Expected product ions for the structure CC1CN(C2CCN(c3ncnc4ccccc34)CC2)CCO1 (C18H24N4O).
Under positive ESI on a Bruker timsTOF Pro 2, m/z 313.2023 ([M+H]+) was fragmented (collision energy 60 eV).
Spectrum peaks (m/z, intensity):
170.072: 0.02
158.072: 1.00
157.064: 0.23
141.045: 0.02
140.107: 0.03
131.061: 0.48
129.045: 0.16
112.113: 0.02
104.050: 0.08
102.034: 0.04
77.039: 0.03
